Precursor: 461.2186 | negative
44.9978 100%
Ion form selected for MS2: [M+HCOO]-. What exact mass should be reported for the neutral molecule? 416.2199. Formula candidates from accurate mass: C20H28F4N4O (+1.1 ppm), C24H32O6 (+1.2 ppm), C12H27F3N10O3 (-3.8 ppm), C17H29FN6O5 (+4.9 ppm); 52 CHNOPSFCl formulas within 5 ppm. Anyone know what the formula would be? C24H32O6. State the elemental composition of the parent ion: C25H33O8-. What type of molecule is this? Steroid lactones. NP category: Terpenoids; Steroids; Bufadienolides. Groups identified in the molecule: alcohol; epoxide; steroid-type tetracycle. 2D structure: CC12CCC(O)CC1(O)CCC1C2CCC2(C)C(c3ccc(=O)oc3)C(O)C3OC132. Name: Desacetylcinobufotalin. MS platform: Orbitrap ID-X. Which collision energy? 60% (normalized).
